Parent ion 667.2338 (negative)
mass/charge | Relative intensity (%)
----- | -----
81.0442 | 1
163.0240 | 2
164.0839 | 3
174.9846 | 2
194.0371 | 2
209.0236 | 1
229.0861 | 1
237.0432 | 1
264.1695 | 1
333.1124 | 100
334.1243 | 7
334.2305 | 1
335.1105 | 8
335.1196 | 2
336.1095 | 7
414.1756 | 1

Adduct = [2M-H]-
Formula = C16H19ClN4O2
Fragments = 333.1124 C16H18ClN4O2-
Rdbe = 9
Smiles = O=C(NC1CCN(c2cc(Cl)ccc2OC)C1)c1cc(C)n[nH]1
Instrument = Bruker timsTOF Pro 2
Collision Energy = stepped 20/40/60 eV
Ccs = 243.9
